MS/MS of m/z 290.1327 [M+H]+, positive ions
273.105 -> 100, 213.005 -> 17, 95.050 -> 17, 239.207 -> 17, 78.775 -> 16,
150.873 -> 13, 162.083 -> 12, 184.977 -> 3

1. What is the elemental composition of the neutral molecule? C15H19N3OS
2. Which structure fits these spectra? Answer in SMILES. Cc1cc(CN)cc(NC(=O)c2ncsc2C(C)C)c1
3. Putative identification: N-[3-(aminomethyl)-5-methylphenyl]-5-(propan-2-yl)-1,3-thiazole-4-carboxamide
4. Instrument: Bruker timsTOF Pro 2
5. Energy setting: 20/40/60 eV combined
6. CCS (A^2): 197.3
